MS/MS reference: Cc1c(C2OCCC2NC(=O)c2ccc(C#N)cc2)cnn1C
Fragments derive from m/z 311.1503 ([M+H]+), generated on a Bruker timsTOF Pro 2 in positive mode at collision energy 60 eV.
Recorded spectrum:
tall, > 30 %:
102.034 [C7H4N+]
medium, 5–30 %:
109.077 [C6H9N2+], 75.024 [C6H3+]
short, ≤ 5 %:
120.045 [C7H6NO+], 97.076 [C5H9N2+]
Ion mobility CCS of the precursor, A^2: 182.0
